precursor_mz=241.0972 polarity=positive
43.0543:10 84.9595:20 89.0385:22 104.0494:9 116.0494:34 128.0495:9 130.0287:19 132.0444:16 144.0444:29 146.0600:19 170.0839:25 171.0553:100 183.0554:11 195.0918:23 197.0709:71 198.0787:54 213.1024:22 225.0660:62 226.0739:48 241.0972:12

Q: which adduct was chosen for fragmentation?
[M+H]+
Elemental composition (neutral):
C14H12N2O2
Any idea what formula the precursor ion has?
C14H13N2O2+
What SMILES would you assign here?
CC(C)c1nc2c([nH]1)C(=O)C(=O)c1ccccc1-2
MS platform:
Orbitrap ID-X
Energy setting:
60% (normalized)
